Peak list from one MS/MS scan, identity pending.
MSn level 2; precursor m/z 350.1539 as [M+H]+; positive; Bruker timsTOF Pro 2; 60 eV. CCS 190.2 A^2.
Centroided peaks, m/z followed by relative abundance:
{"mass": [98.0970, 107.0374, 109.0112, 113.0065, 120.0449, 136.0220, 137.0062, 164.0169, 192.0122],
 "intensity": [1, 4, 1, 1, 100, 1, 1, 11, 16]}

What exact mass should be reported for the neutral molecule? 349.1460. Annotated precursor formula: C17H24N3O3S+. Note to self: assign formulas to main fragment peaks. 192.0122 C9H6NO2S+, 164.0169 C8H6NOS+, 120.0449 C7H6NO+. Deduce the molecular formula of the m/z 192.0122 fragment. C9H6NO2S+. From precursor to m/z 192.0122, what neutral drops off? C8H18N2O. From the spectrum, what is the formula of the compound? C17H23N3O3S. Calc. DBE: 8. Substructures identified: amide, alcohol, tertiary amine, pyrrolidine, furan, thiazole. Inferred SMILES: Cc1ccc(-c2nc(C(=O)N3CCC(N(C)CCO)C3C)cs2)o1.
